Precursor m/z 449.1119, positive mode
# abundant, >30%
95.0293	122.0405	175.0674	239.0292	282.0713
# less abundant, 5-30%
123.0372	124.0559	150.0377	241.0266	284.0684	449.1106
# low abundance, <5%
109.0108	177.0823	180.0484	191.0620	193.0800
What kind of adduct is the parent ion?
[M+H]+
Chemical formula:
C20H21FN4O3S2
Which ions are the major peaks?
177.0823 C10H10FN2+; 175.0674 C10H8FN2+; 150.0377 C8H8NS+; 95.0293 C6H4F+
Proposed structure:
CSc1ccccc1NC(=O)CN(C)S(=O)(=O)c1cnn(-c2ccc(F)cc2)c1C
Title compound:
2-[N-methyl-1-(4-fluorophenyl)-5-methyl-1H-pyrazole-4-sulfonamido]-N-[2-(methylsulfanyl)phenyl]acetamide
Instrument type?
Bruker timsTOF Pro 2
Which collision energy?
stepped 20/40/60 eV
Collision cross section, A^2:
198.5
